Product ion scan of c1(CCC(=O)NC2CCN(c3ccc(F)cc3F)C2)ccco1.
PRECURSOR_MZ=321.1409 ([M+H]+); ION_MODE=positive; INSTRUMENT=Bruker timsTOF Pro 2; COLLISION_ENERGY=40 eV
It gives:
[
1) (81.034, 54) C5H5O+
2) (95.050, 3) C6H7O+
3) (140.031, 25) C7H4F2N+
4) (142.047, 10) C7H6F2N+
5) (154.046, 3) C8H6F2N+
6) (180.062, 6) C10H8F2N+
7) (182.078, 100) C10H10F2N+
8) (199.104, 6) C10H13F2N2+
]
Ion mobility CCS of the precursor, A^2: 169.1
